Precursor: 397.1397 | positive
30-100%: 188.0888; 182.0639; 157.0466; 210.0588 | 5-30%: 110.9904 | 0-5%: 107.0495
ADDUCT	[M+H]+
CANDIDATE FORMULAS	C14H25F4O6P (-0.2 ppm), C9H27Cl2N8O3P (+0.9 ppm), C13H28Cl2F2N4OS (-1.2 ppm), C19H22F2N2O3S (+1.3 ppm), C15H29N2O4PS2 (+4.5 ppm); 163 CHNOPSFCl formulas within 10 ppm
FORMULA	C19H22F2N2O3S
FRAGMENTS	188.0888 C9H12F2NO+, 182.0639 C9H12NOS+, 157.0466 C8H7F2O+
RDBE	9
SMILES	CC(C)C(NC(=O)c1cccs1)C(=O)N(C)Cc1ccc(OC(F)F)cc1
NAME	N-{[4-(difluoromethoxy)phenyl]methyl}-N,3-dimethyl-2-[(thiophen-2-yl)formamido]butanamide
INSTRUMENT	Bruker timsTOF Pro 2
COLLISION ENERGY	20 eV
CCS	194.4
